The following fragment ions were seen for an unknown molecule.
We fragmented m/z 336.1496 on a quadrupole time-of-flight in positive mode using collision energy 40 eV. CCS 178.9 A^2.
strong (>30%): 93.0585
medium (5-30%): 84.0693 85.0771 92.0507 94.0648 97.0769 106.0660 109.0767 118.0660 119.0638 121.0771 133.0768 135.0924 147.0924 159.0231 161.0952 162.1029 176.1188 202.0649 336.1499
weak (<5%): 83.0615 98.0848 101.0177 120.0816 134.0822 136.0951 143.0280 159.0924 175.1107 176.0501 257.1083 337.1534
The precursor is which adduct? [M+H]+. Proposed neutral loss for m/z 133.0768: C7H13N3O2S. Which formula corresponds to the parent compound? C15H21N5O2S. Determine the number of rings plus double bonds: 8. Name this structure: 1-[(1,2-dimethyl-1H-imidazol-4-yl)sulfonyl]-4-[(pyridin-2-yl)methyl]piperazine. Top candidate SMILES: N1(Cc2ccccn2)CCN(S(=O)(=O)c2cn(C)c(C)n2)CC1.
